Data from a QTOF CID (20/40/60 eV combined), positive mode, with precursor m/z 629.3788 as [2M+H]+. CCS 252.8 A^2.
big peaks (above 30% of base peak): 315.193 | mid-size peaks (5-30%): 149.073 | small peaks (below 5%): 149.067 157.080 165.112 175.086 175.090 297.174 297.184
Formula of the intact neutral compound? C16H22N6O
What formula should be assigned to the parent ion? C32H45N12O2+
What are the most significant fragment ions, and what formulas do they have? 315.193 C16H23N6O+
SMILES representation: C1CN(C(=O)c2ccnc(N(C)C)c2)Cc2nnc(C(C)C)n21
Best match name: N,N-dimethyl-4-[3-(propan-2-yl)-5H,6H,7H,8H-[1,2,4]triazolo[4,3-a]pyrazine-7-carbonyl]pyridin-2-amine
